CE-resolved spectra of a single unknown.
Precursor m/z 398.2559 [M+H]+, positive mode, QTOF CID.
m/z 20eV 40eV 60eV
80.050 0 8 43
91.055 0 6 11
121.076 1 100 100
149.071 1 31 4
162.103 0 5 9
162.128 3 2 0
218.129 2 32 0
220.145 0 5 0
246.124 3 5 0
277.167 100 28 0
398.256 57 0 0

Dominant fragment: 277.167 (C14H21N4O2+) at low energy, 121.076 (C7H9N2+) at high energy.
Base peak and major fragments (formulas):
277.167 C14H21N4O2+; 218.129 C12H16N3O+; 149.071 C8H9N2O+; 121.076 C7H9N2+; 91.055 C7H7+
Elemental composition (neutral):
C22H31N5O2
Resolved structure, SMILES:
c1(C(=O)N(CC(=O)NC)CC(C)N(C)Cc2ccccc2)nc(C)c(C)nc1C
